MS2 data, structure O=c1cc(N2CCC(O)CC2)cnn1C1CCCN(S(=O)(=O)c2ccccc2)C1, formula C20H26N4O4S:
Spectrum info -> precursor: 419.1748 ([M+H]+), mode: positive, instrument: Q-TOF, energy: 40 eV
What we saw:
TALL, over 30%:
141.0016 [C6H5O2S+], 170.0278 [C7H8NO2S+], 196.1090 [C9H14N3O2+], 224.0750 [C11H14NO2S+], 419.1758 [C20H27N4O4S+]
MEDIUM, 5 to 30%:
77.0395 [C6H5+]
SHORT, up to 5%:
83.0736 [C5H9N+]
